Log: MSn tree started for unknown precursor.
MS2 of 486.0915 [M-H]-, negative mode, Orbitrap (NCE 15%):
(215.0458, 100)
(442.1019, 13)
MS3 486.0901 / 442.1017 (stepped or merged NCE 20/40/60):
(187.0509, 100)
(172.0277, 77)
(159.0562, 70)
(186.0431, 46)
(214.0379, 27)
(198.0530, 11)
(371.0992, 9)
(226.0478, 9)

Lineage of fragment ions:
C23H15F3N3O6-, minus CO2 gives C22H15F3N3O4-
Formula: C23H16F3N3O6
Name: Fulacimstat
Smiles: Cn1c(=O)oc2cc(-n3cc(C(=O)O)c(=O)n(C4CCc5c4cccc5C(F)(F)F)c3=O)ccc21
